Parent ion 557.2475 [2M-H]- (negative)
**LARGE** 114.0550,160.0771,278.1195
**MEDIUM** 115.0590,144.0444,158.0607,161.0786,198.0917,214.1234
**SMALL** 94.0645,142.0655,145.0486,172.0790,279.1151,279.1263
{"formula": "C15H18FNO3", "fragments": "278.1195 C15H17FNO3-; 160.0771 C10H10NO-; 114.0550 C5H8NO2-", "rdbe": "7", "groups": "carboxylic acid; amide; benzene ring; pyrrolidine; aryl fluoride", "smiles": "O=C(O)C1CCN(C(=O)CC(C)c2ccccc2F)C1", "instrument": "Bruker timsTOF Pro 2", "collision_energy": "60 eV", "ccs": "230.2"}
